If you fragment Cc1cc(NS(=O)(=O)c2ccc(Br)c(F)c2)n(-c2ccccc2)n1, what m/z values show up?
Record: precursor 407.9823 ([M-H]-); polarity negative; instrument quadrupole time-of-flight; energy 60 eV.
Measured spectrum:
{78.919, 100} "Br-"
{92.052, 3}
{141.048, 2}
{171.077, 2}
{172.091, 2}
{172.940, 80} "C6H3BrF-"
{236.899, 3}
{236.904, 5} "C6H3BrFO2S-"
{236.947, 20}
